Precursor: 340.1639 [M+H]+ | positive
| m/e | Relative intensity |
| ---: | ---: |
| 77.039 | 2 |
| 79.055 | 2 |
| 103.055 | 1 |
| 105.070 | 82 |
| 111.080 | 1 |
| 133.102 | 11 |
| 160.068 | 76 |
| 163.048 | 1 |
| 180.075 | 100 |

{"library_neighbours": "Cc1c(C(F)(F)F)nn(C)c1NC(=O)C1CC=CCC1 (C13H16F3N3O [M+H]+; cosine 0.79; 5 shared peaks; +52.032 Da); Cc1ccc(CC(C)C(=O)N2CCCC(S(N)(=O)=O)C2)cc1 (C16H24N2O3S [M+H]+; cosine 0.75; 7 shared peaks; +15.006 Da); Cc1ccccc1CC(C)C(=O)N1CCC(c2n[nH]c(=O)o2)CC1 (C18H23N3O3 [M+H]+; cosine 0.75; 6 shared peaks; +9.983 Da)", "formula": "C17H20F3N3O", "fragments": "180.075 C6H9F3N3+; 160.068 C6H8F2N3+; 133.102 C10H13+", "groups": "amide; benzene ring; pyrazole; trifluoromethyl", "smiles": "C(=O)(Nc1c(C)c(C(F)(F)F)nn1C)C(C)Cc1ccc(C)cc1", "instrument": "Bruker timsTOF Pro 2", "collision_energy": "40 eV", "ccs": "175.7"}
